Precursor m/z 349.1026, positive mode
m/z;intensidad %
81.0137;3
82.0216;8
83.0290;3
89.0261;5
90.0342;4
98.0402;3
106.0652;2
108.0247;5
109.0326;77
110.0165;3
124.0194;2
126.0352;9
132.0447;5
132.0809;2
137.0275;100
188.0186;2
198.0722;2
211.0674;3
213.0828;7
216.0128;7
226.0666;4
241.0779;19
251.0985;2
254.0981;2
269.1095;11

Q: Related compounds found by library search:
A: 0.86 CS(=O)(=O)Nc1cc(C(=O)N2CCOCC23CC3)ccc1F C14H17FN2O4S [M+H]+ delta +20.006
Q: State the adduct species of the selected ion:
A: [M+H]+
Q: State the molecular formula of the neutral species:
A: C17H17FN2O3S
Q: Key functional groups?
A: amide; aniline nitrogen; sulfonamide; benzene ring; aryl fluoride
Q: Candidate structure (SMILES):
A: CS(=O)(=O)Nc1cc(C(=O)N2CCCc3ccccc32)ccc1F
Q: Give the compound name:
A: N-[2-fluoro-5-(1,2,3,4-tetrahydroquinoline-1-carbonyl)phenyl]methanesulfonamide
Q: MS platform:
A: Bruker timsTOF Pro 2
Q: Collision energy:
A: 60 eV
Q: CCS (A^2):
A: 175.1
